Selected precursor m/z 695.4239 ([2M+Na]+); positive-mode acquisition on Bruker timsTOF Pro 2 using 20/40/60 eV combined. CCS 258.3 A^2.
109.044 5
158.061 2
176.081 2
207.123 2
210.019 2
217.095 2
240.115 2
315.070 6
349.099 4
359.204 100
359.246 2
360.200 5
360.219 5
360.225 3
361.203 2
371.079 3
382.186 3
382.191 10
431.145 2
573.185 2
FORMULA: C17H28N4O3
SMILES: Cc1noc(C2CCN(C(=O)NCC3CCOC(C(C)C)C3)C2)n1
